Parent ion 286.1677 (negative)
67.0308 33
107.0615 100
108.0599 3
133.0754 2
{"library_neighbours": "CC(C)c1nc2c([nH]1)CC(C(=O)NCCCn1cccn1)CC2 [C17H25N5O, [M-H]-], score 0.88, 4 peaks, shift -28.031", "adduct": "[M-H]-", "candidate_formulas": "C15H21N5O (+1.3 ppm), C15H29NS2 (+2.9 ppm), C10H21F4N5 (+5.8 ppm); 9 CHNOPSFCl formulas within 10 ppm", "formula": "C15H21N5O", "fragments": "107.0615 C6H7N2-; 67.0308 C3H3N2-", "smiles": "Cc1nc2c([nH]1)CCC(C(=O)NC(C)Cn1cccn1)C2", "instrument": "Bruker timsTOF Pro 2", "collision_energy": "60 eV", "ccs": "164.9"}
